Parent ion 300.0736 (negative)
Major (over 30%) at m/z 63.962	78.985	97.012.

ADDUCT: [M-H]-
CANDIDATE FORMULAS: C13H19NO3S2 (+0.8 ppm), C15H18Cl2FN (+2.8 ppm), C10H17F2NO5S (+4.4 ppm); 41 CHNOPSFCl formulas within 10 ppm
FORMULA: C13H19NO3S2
FRAGMENTS: 97.012 C5H5S-, 78.985 CH3O2S-, 63.962 O2S-
SMILES: Cc1ccc(C(=O)NC2CCCC(S(C)(=O)=O)C2)s1
NAME: N-(3-methanesulfonylcyclohexyl)-5-methylthiophene-2-carboxamide
INSTRUMENT: Bruker timsTOF Pro 2
COLLISION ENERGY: 60 eV
CCS: 170.9
